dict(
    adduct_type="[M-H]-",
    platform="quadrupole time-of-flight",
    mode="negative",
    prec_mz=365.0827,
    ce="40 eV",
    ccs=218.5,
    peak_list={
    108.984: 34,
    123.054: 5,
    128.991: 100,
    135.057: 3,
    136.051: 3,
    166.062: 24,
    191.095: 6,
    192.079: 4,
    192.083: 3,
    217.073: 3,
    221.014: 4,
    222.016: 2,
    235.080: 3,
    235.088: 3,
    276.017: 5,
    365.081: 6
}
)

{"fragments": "166.062 C7H8N3O2-; 128.991 C6H3ClF-; 108.984 C6H2Cl-", "formula": "C16H16ClFN4O3", "rdbe": "10", "smiles": "Cn1nc(C(=O)N2CCN(C(=O)c3ccc(Cl)cc3F)CC2)cc1O"}
